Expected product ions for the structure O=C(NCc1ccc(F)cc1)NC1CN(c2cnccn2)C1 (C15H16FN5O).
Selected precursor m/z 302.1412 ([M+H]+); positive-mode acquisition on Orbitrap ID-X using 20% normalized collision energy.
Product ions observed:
- strong, 30-100%: 134.071 [C7H8N3+]; 177.077 [C8H9N4O+]; 302.141 [C15H17FN5O+]
- medium, 5-30%: 109.045 [C7H6F+]; 151.098 [C7H11N4+]
- weak, 0-5%: 81.033
